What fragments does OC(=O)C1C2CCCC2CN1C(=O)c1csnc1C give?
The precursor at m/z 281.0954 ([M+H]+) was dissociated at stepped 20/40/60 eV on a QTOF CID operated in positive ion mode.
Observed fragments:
126.001	100	C5H4NOS+
110.097	21	C7H12N+
235.090	17	C12H15N2OS+
84.975	12
281.096	5	C13H17N2O3S+
98.006	3	C4H4NS+
Ion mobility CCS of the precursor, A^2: 160.5
